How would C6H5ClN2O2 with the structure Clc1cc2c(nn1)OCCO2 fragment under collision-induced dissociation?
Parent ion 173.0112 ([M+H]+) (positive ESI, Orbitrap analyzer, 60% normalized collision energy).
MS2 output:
146.995|100 = C4H4ClN2O2+
73.979|46
72.984|23
68.013|12
119.000|6 = C3H4ClN2O+
86.963|5
128.985|5 = C4H2ClN2O+
66.021|4 = C3H2N2+
173.011|3 = C6H6ClN2O2+
66.010|3
83.024|3 = C3H3N2O+
68.037|2
62.963|2
